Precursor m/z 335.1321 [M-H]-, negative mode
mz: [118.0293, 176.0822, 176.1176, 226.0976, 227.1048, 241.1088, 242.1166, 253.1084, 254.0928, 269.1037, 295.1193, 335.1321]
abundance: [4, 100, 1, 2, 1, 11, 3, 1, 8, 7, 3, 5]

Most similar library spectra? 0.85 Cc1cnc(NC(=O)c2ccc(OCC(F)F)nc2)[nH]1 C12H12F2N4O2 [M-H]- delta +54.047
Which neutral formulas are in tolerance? C10H20N6O7 (+0.1 ppm), C13H22ClF5N2 (+0.6 ppm), C12H23F3O7 (-0.6 ppm), C16H18F2N4O2 (-1.2 ppm); 30 CHNOPSFCl formulas within 5 ppm
Which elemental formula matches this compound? C16H18F2N4O2
Major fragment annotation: 269.1037 C14H13N4O2-; 254.0928 C14H12N3O2-; 241.1088 C13H13N4O-; 176.0822 C9H10N3O-; 118.0293 C7H4NO-
Substructures: amide, pyridine, pyrazole
Resolved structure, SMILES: c1(NC(=O)c2ccc(OCC(F)F)nc2)cc(C2CCCC2)[nH]n1
Instrument: Orbitrap ID-X
Which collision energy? NCE 45
